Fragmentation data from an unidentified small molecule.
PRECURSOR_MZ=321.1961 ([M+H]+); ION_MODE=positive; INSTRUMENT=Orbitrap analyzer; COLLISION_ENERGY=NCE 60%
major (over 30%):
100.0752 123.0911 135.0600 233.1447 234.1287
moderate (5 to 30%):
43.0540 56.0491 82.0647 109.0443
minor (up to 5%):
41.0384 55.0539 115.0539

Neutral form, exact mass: 320.1900. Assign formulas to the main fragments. 234.1287 C14H17FNO+; 233.1447 C14H18FN2+; 135.0600 C9H8F+; 123.0911 C7H11N2+; 109.0443 C7H6F+; 100.0752 C5H10NO+; 82.0647 C5H8N+; 56.0491 C3H6N+. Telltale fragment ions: 109.0443 = fluorobenzyl. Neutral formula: C18H25FN2O2. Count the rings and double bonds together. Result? 7. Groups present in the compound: amide, lactam, benzene ring, aryl fluoride. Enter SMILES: CC(C)C(=O)NCC(Cc1cccc(F)c1)N1CCCCC1=O.
